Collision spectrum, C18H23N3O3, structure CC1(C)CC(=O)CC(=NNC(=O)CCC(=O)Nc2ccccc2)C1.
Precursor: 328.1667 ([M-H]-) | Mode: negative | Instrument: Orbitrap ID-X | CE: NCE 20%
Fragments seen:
98.0243: 0.07 (C4H4NO2-); 153.1027: 0.21 (C8H13N2O-); 174.0553: 0.09 (C10H8NO2-); 235.1081: 0.91 (C12H15N2O3-); 310.1554: 0.03 (C18H20N3O2-); 328.1660: 1.00 (C18H22N3O3-)
